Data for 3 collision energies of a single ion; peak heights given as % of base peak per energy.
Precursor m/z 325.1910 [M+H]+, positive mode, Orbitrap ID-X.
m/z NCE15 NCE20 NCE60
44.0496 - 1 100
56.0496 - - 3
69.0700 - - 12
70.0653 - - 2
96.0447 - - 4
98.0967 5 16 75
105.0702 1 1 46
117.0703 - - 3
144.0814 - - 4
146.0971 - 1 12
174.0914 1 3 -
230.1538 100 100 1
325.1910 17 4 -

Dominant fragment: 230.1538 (C15H20NO+) at low energy, 44.0496 (C2H6N+) at high energy.
fragments: 230.1538 C15H20NO+; 146.0971 C10H12N+; 105.0702 C8H9+; 98.0967 C6H12N+; 69.0700 C5H9+; 44.0496 C2H6N+
formula: C20H24N2O2
smiles: Cc1cccc(CC(=O)N2CCCC(COc3ccncc3)C2)c1
